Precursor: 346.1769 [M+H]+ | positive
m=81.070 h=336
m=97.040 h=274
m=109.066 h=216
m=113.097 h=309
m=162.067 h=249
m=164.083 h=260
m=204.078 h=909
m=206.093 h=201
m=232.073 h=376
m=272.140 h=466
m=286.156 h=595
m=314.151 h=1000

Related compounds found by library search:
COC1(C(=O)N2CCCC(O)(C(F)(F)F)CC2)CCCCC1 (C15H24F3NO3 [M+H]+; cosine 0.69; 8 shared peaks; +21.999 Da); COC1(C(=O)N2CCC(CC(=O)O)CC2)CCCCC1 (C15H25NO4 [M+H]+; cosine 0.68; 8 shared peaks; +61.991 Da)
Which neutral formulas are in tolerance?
C15H24FN3O5 (-1.1 ppm), C18H23N3O4 (+2.2 ppm), C16H25F2N3OS (+2.8 ppm); 47 CHNOPSFCl formulas within 10 ppm
Molecular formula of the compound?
C18H23N3O4
Top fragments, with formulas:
314.151 C17H20N3O3+; 286.156 C16H20N3O2+; 204.078 C10H10N3O2+
What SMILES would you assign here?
COC1(C(=O)Nc2ccc(OCc3noc(C)n3)cc2)CCCCC1
What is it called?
1-methoxy-N-{4-[(5-methyl-1,2,4-oxadiazol-3-yl)methoxy]phenyl}cyclohexane-1-carboxamide
MS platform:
Bruker timsTOF Pro 2
Energy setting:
20/40/60 eV combined
CCS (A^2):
191.3
